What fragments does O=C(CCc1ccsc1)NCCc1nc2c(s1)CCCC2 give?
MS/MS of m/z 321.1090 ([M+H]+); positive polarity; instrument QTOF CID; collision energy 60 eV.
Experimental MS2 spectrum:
Mass | 77.0400 | 79.0554 | 85.0118 | 97.0116 | 111.0272 | 113.0428 | 124.0225 | 126.0376 | 138.0380 | 154.0694 | 166.0692
Relative intensity | 10 | 16 | 4 | 19 | 6 | 8 | 3 | 5 | 51 | 20 | 100
annotation | - | - | C4H5S+ | C5H5S+ | C6H7S+ | C6H9S+ | C6H6NS+ | C6H8NS+ | C7H8NS+ | C8H12NS+ | C9H12NS+
CCS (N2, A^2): 170.4
